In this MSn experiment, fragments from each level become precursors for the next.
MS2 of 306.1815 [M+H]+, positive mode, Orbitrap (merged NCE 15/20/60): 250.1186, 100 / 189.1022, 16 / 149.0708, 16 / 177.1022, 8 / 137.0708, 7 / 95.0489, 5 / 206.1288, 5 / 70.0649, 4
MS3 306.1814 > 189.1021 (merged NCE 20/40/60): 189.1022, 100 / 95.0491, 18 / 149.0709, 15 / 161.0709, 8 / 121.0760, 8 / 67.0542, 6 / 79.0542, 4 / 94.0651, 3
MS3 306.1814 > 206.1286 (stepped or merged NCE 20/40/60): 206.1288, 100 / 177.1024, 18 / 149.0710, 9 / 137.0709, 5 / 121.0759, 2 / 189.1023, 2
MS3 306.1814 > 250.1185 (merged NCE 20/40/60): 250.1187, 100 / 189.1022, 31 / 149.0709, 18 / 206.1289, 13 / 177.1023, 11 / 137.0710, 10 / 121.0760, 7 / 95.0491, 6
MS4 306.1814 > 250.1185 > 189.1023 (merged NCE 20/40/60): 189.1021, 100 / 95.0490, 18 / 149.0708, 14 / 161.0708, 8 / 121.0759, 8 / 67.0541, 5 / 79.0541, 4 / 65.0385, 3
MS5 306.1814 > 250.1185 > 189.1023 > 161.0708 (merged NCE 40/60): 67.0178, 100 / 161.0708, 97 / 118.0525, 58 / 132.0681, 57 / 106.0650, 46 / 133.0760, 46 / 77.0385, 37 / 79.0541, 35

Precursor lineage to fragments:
C16H24N3O3+ -(C5H11NO2)-> C11H13N2O+
C16H24N3O3+ -(C5H8O2)-> C11H16N3O+
C16H24N3O3+ -(C4H8)-> C12H16N3O3+ -(CH3NO2)-> C11H13N2O+ -(C2H4)-> C9H9N2O+
1. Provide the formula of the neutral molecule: C16H23N3O3
2. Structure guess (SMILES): CC(C)(C)OC(=O)N1CC(Cn2nc3c(cc2=O)CCC3)C1
